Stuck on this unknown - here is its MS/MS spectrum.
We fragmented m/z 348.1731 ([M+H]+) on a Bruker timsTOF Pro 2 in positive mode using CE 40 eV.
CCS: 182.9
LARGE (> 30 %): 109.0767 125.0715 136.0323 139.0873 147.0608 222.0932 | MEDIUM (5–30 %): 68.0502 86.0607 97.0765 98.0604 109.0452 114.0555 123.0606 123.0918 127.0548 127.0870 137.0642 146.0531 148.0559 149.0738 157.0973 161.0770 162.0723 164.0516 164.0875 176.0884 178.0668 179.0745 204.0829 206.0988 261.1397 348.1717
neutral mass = 347.1645
precursor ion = C18H23FN3O3+
fragments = 222.0932 C12H13FNO2+; 147.0608 C10H8F+; 127.0870 C6H11N2O+; 125.0715 C6H9N2O+; 109.0452 C7H6F+
formula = C18H22FN3O3
rdbe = 9
groups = amide, alcohol, benzene ring, pyrrolidine, pyrazole, aryl fluoride
smiles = Cc1nn(C)c(C)c1OCC(=O)N1CC(O)CC1c1ccc(F)cc1
